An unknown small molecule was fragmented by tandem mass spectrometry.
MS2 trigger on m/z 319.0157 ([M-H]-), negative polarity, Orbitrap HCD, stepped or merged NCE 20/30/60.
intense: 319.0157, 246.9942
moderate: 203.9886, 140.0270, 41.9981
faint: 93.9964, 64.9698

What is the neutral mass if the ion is [M-H]-? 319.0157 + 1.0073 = 320.0230 Da.
Accurate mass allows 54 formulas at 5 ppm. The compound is C11H13ClN2O5S (-1.2 ppm, 6 rings plus double bonds).
Top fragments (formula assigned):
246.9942 C8H8ClN2O3S-, loss of C3H4O2
203.9886 C7H7ClNO2S-, loss of C4H5NO3
64.9698 HO2S-, loss of C11H11ClN2O3
41.9981 CNO-, loss of C10H12ClNO4S; cyanate
With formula C11H13ClN2O5S, the structure that explains the spectrum is CN(CCC(=O)O)S(=O)(=O)c1cc(Cl)cc(C(N)=O)c1.
